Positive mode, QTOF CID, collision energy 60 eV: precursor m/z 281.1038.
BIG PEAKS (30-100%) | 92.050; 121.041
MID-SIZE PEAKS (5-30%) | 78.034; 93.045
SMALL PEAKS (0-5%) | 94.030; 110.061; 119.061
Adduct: [M+H]+
Formula: C15H12N4O2
Precursor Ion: C15H13N4O2+
Rdbe: 12
Groups: amide; pyridine; pyrimidine
Smiles: Cc1cccn2c(=O)c(C(=O)Nc3cccnc3)cnc12
Name: 9-methyl-4-oxo-N-(pyridin-3-yl)-4H-pyrido[1,2-a]pyrimidine-3-carboxamide
